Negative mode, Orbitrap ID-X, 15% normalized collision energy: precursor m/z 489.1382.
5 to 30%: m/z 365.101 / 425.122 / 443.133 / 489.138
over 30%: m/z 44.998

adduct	[M+HCOO]-
candidate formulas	C25H18F2N4O2 (+0.5 ppm), C24H25FO5S (-1.5 ppm), C16H27ClF2N4O4S (-2.2 ppm); 140 CHNOPSFCl formulas within 5 ppm
formula	C24H25FO5S
neutral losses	CH2O2 (formic acid from the adduct) to 443.133
class	Carbohydrates and carbohydrate conjugates
smiles	Cc1ccc(C2OC(CO)C(O)C(O)C2O)cc1Cc1ccc(-c2ccc(F)cc2)s1
name	Canagliflozin
